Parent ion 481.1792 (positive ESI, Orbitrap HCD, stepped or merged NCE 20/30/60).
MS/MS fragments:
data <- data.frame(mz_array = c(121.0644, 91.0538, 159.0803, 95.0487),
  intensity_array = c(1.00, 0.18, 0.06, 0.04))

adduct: [M+H]+
formula: C26H28N2O5S
smiles: C1CCCc2cc(-c3cc(C(=O)N(Cc4cccc(OC)c4)C4CCS(=O)(=O)C4)no3)ccc21
